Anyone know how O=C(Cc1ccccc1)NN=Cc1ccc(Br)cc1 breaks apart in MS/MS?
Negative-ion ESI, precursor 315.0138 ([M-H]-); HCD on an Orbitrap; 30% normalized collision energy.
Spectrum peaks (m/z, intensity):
41.998 [8%] (CNO-)
78.918 [54%] (Br-)
91.055 [6%] (C7H7-)
116.050 [4%] (C8H6N-)
117.034 [42%] (C8H5O-)
168.965 [6%]
194.944 [6%]
196.971 [100%] (C7H6BrN2-)
315.013 [16%] (C15H12BrN2O-)
